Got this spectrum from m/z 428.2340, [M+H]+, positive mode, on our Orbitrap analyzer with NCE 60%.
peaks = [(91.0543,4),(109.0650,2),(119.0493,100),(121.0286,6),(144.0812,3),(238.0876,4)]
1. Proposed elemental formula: C27H29N3O2
2. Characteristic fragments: 91.0543 = benzyl/tropylium
3. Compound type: Benzenoids > Benzene and substituted derivatives > Anilides
4. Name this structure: Mozavaptan
5. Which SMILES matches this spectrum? Cc1ccccc1C(=O)Nc1ccc(C(=O)N2CCCC(N(C)C)c3ccccc32)cc1
